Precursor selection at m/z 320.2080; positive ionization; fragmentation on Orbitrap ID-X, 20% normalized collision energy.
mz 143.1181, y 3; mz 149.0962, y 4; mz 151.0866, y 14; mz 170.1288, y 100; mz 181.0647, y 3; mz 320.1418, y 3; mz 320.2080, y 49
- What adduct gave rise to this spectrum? [M+H]+
- Molecular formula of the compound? C16H25N5O2
- Assign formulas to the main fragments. 170.1288 C8H16N3O+; 151.0866 C8H11N2O+; 143.1181 C7H15N2O+
- Can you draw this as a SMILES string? CC(C)n1ccc(CC(=O)N2CCCC(N3CCNC3=O)C2)n1
